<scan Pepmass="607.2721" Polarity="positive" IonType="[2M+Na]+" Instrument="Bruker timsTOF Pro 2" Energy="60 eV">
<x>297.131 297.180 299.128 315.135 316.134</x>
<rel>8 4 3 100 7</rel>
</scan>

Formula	C15H20N2O4
